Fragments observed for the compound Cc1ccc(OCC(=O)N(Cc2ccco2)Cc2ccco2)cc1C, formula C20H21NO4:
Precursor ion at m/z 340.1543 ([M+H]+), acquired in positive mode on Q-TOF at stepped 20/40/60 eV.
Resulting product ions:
81.0339 999 C5H5O+
204.1029 142 C12H14NO2+
135.0812 110 C9H11O+
272.1291 88 C16H18NO3+
176.1080 66 C11H14NO+
163.0763 66 C10H11O2+
161.0607 64 C10H9O2+
340.1555 57 C20H22NO4+
Collision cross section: 184.6
